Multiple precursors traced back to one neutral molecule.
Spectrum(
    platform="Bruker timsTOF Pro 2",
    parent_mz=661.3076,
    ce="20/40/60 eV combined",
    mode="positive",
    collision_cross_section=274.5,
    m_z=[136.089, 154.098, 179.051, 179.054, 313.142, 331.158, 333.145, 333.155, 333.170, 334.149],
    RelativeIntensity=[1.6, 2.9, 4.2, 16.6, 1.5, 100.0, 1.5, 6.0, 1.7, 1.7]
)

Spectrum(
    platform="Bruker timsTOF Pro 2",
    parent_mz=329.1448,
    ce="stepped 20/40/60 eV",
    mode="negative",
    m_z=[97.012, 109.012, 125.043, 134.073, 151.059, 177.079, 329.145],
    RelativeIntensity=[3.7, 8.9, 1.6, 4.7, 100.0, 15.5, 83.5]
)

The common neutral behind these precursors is 330.1502 from 661.3076 as [2M+H]+; 330.1521 from 329.1448 as [M-H]-.
{"formula": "C17H22N4OS", "fragments": "from the [2M+H]+ precursor, 331.158 C17H23N4OS+; 179.051 C10H11OS+", "smiles": "C(=O)(NC1CCc2nnc(C)n2C1)c1cc2c(s1)CCC(C)C2"}
